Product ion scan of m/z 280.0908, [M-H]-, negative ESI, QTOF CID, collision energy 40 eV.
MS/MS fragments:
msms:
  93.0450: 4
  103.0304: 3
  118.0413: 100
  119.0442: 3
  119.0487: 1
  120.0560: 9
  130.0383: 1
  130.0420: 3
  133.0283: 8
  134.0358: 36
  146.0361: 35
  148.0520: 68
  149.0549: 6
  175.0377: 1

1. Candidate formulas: C8H19N5O2S2 (+0.2 ppm), C13H13F2N3O2 (+1.8 ppm), C10H20ClN3O2S (+5.7 ppm), C7H15F4N3O4 (-6.4 ppm); 22 CHNOPSFCl formulas within 10 ppm
2. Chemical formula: C13H13F2N3O2
3. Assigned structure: O=C1CN(C(=O)CC2CC(F)(F)C2)c2ccncc2N1
4. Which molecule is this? 1-[2-(3,3-difluorocyclobutyl)acetyl]-1H,2H,3H,4H-pyrido[3,4-b]pyrazin-3-one
